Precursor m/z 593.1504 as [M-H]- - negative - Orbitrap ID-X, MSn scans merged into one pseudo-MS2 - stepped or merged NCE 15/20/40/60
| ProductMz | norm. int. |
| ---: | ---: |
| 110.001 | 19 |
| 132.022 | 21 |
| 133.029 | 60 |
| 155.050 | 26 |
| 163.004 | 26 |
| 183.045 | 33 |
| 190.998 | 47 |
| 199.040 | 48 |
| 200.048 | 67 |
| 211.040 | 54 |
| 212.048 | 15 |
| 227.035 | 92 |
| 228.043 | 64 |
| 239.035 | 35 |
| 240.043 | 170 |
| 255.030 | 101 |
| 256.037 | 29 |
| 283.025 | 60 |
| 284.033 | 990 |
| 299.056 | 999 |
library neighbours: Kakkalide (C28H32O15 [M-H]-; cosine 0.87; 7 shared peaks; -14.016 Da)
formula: C27H30O15
fragments: 299.056 C16H11O6-, 284.033 C15H8O6-, 283.025 C15H7O6-, 255.030 C14H7O5-, 240.043 C14H8O4-
np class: Shikimates and Phenylpropanoids / Isoflavonoids / Isoflavones
smiles: COc1c(OC2OC(COC3OCC(O)C(O)C3O)C(O)C(O)C2O)cc2occ(-c3ccc(O)cc3)c(=O)c2c1O
name: Tectorigenin 7-O-xylosylglucoside
main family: Fabaceae
